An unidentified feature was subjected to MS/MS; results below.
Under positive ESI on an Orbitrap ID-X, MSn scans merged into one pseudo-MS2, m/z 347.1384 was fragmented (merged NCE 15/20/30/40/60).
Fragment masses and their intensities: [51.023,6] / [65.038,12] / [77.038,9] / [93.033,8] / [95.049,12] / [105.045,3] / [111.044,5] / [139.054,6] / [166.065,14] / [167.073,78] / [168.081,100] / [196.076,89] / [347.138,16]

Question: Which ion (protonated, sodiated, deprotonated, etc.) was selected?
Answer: [M+H]+
Question: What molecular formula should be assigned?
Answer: C21H18N2O3
Question: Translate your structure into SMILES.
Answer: CC(=O)Nc1cccc(OC(=O)N(c2ccccc2)c2ccccc2)c1
